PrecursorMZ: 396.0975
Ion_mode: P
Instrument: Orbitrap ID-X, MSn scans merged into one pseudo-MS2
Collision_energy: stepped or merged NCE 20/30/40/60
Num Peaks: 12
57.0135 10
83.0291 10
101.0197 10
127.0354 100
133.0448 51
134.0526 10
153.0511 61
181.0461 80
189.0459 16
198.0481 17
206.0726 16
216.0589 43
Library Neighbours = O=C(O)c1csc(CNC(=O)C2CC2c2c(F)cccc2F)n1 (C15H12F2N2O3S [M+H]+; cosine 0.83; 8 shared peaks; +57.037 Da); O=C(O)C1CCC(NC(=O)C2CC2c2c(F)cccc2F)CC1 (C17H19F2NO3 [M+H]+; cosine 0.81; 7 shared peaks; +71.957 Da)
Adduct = [M+H]+
Neutral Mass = 395.0900
Formula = C20H17ClF3NO2
Smiles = O=C(NC1CCOC1c1ccc(Cl)c(F)c1)C1CC1c1c(F)cccc1F
